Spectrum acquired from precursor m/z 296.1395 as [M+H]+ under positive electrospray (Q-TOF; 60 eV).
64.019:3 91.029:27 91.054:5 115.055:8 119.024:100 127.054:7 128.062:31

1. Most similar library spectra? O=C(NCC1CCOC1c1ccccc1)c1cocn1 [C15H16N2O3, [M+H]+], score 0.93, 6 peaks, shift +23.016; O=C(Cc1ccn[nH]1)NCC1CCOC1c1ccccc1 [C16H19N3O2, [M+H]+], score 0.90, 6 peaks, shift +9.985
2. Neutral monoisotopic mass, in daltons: 295.1321
3. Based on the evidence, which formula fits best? C17H17N3O2
4. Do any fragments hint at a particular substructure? 91.054 = benzyl/tropylium
5. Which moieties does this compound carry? amide; nitrile; benzene ring
6. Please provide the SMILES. N#Cc1cc(C(=O)NCC2CCOC2c2ccccc2)c[nH]1
